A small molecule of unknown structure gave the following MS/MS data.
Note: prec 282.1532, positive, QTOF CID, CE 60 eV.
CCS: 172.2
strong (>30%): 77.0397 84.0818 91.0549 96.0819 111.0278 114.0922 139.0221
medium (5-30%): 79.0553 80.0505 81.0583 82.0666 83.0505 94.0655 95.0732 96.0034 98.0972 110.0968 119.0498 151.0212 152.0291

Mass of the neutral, [M+H]+ basis: 282.1532 - 1.0073 = 281.1459 Da
The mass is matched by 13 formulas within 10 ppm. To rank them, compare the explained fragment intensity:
C15H23NO2S +3.5 ppm, 100%
C8H20FN7OS +8.9 ppm, 82%
C10H18F3N5O -1.5 ppm, 77%
Most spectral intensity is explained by C15H23NO2S; it sits at +3.5 ppm with RDBE 5.
Working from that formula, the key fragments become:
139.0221 C7H7OS+, loss of C8H17NO
114.0922 C6H12NO+, loss of C9H12OS
111.0278 C6H7S+, loss of C9H17NO2
96.0819 C6H10N+, loss of C9H14O2S
91.0549 C7H7+, loss of C8H17NO2S
84.0818 C5H10N+, loss of C10H14O2S; tetrahydropyridinium (piperidine type)
77.0397 C6H5+, loss of C9H19NO2S; phenyl
Fragment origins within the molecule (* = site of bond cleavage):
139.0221 *Oc1ccc(SC)cc1
114.0922 *N1CCC(CO)CC1
111.0278 *Sc1ccc(*)cc1
84.0818 *C1CCN(*)CC1
Thus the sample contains (1-{2-[4-(methylsulfanyl)phenoxy]ethyl}piperidin-4-yl)methanol (C15H23NO2S), drawn as CSc1ccc(OCCN2CCC(CO)CC2)cc1.
